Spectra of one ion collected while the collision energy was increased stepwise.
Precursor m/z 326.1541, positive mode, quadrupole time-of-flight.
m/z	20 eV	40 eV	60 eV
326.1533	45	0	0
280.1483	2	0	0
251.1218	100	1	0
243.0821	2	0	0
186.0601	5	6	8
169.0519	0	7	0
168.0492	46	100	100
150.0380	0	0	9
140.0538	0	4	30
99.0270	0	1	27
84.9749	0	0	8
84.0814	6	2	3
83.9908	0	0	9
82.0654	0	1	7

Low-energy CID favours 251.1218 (C13H19N2OS+), whereas high-energy CID favours 168.0492 (C8H10NOS+).
Q: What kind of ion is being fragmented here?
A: [M+H]+
Q: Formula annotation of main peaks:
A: 251.1218 C13H19N2OS+; 168.0492 C8H10NOS+; 140.0538 C7H10NS+
Q: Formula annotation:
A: C15H23N3O3S
Q: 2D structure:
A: CC(C)Cc1nc(C(=O)N2CCC(C)(NCC(=O)O)C2)cs1
Q: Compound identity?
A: 2-({3-methyl-1-[2-(2-methylpropyl)-1,3-thiazole-4-carbonyl]pyrrolidin-3-yl}amino)acetic acid
